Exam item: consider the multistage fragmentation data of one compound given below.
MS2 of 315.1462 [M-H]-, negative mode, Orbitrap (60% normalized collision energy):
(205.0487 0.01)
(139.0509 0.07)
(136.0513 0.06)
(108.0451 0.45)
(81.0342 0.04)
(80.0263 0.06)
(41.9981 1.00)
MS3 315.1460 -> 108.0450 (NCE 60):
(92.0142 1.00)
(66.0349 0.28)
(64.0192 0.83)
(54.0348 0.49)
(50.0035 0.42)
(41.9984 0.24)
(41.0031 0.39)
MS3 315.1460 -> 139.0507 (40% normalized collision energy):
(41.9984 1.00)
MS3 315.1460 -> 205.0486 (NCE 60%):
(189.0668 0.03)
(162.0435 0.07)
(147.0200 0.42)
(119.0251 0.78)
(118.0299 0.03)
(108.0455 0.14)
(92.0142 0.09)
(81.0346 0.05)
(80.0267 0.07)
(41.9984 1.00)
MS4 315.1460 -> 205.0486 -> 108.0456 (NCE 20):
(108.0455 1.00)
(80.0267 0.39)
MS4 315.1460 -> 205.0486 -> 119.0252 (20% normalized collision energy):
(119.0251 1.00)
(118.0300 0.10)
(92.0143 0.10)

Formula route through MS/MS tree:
C16H19N4O3- -(C10H13N3O2)-> C6H6NO-
C16H19N4O3- -(C10H12N2O)-> C6H7N2O2-
- Molecular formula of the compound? C16H20N4O3
- Structure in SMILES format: C1CC1c1noc(C(NC(=O)c2cccc(=O)n2C)C(C)C)n1
